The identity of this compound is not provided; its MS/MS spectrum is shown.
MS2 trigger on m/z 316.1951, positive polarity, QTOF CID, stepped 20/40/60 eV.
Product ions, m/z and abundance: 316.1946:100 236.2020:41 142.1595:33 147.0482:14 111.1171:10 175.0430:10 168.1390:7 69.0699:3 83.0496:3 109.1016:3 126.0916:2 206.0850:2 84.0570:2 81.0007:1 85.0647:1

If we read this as [M+H]+, the neutral should be 316.1951 - 1.0073 = 315.1878 Da.
The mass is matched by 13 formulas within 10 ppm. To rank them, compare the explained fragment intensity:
C16H29NO3S +3.2 ppm, 100%
C11H24F3N5O2 -1.2 ppm, 68%
C14H23F2N5O +2.4 ppm, 68%
C12H28F2N3O2P -2.8 ppm, 68%
C11H27F2N5OS -8.3 ppm, 68%
The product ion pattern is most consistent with C16H29NO3S (mass error +3.2 ppm, RDBE 3).
Interpreting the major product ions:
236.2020 C15H26NO+, loss of CH4O2S
175.0430 C7H11O3S+, loss of C9H19N
168.1390 C10H18NO+, loss of C6H12O2S
147.0482 C6H11O2S+, loss of C10H19NO
142.1595 C9H20N+, loss of C7H10O3S
111.1171 C8H15+, loss of C8H15NO3S
69.0699 C5H9+, loss of C11H21NO3S
Bond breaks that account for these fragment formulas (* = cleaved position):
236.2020 *CC1(CC(=O)N(C)CC2CCC(C)CC2)CC1
175.0430 *C(=O)CC1(CS(C)(=O)=O)CC1
168.1390 *C(=O)N(C)CC1CCC(C)CC1
147.0482 *CC1(CS(C)(=O)=O)CC1
Best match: CC1CCC(CN(C)C(=O)CC2(CS(C)(=O)=O)CC2)CC1 [C16H29NO3S]
